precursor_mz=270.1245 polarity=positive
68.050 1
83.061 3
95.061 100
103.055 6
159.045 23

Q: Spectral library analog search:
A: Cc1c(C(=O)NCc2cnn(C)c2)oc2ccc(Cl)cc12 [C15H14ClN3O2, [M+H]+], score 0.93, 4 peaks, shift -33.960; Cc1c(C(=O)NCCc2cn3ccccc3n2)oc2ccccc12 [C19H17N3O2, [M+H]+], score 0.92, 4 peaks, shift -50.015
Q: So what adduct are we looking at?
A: [M+H]+
Q: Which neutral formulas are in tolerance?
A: C15H15N3O2 (+3.0 ppm), C14H20ClNO2 (-3.8 ppm), C9H17F2N3O4 (-5.5 ppm), C8H12FN9O (+8.7 ppm); 18 CHNOPSFCl formulas within 10 ppm
Q: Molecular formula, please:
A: C15H15N3O2
Q: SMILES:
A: Cc1ccc2oc(C(=O)NCc3cnn(C)c3)cc2c1
Q: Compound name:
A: 5-methyl-N-[(1-methyl-1H-pyrazol-4-yl)methyl]-1-benzofuran-2-carboxamide
Q: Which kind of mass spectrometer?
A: Bruker timsTOF Pro 2
Q: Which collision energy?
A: 40 eV
Q: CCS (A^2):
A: 173.3
